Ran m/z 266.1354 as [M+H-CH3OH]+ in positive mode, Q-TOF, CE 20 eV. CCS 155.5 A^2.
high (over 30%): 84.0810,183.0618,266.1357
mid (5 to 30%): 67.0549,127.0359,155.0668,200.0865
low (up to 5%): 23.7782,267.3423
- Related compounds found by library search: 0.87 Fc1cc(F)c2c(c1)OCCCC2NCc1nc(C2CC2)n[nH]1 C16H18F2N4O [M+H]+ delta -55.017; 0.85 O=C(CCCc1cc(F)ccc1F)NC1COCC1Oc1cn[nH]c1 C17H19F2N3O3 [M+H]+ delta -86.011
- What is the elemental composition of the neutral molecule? C16H21F2NO2
- What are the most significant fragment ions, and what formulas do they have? 183.0618 C10H9F2O+; 155.0668 C9H9F2+; 84.0810 C5H10N+
- The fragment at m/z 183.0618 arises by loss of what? C5H9N
- What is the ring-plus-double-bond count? 6
- Proposed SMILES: COCC1CCC1NC(=O)CCCc1cc(F)ccc1F
